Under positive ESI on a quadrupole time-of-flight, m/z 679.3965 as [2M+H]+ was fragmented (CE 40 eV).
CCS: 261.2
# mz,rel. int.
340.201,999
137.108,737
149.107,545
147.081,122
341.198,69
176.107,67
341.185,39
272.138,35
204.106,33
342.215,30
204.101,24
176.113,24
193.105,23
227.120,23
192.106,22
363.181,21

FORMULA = C20H25N3O2
SMILES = C1Cc2cccc(OC)c2C1C(=O)NCc1cnn(CC2CCC2)c1
NAME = N-{[1-(cyclobutylmethyl)-1H-pyrazol-4-yl]methyl}-7-methoxy-2,3-dihydro-1H-indene-1-carboxamide
